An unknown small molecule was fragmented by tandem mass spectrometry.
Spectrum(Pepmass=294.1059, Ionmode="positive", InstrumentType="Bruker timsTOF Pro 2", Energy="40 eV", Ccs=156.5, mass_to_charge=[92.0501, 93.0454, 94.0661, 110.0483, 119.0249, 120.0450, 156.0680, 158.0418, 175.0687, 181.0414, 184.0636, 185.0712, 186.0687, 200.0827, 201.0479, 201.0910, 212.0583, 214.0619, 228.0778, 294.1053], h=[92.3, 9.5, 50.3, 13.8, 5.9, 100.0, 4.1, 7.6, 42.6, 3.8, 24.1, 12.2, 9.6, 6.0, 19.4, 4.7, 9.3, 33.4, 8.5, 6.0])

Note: [M+H]+ assumed; M = 294.1059 - 1.0073 = 293.0986 Da.
Mass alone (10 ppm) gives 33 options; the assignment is C14H13F2N3O2, error +3.5 ppm, RDBE 9.
Explaining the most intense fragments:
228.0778 C12H10N3O2+, loss of C2H4F2
214.0619 C11H8N3O2+, loss of C3H6F2
212.0583 C12H8N2O2+, loss of C2H6F2N
201.0479 C8H7F2N2O2+, loss of C6H7N
181.0414 C8H6FN2O2+, loss of C6H8FN
175.0687 C7H9F2N2O+, loss of C7H5NO
158.0418 C7H6F2NO+, loss of C7H8N2O
Fragment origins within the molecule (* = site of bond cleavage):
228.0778 *Oc1cccc(NC(=O)c2cccnc2C)n1
214.0619 *Oc1cccc(NC(=O)c2cccnc2*)n1
201.0479 *C(=O)Nc1cccc(OCC(F)F)n1
175.0687 *Nc1cccc(OCC(F)F)n1
All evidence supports C14H13F2N3O2 with the connectivity Cc1ncccc1C(=O)Nc1cccc(OCC(F)F)n1.
